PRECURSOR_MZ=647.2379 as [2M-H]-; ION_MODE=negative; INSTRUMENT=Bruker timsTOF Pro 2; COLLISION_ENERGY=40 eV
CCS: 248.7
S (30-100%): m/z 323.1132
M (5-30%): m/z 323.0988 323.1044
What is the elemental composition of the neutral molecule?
C17H16N4O3
What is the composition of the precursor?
C34H31N8O6-
What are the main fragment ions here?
323.1132 C17H15N4O3-
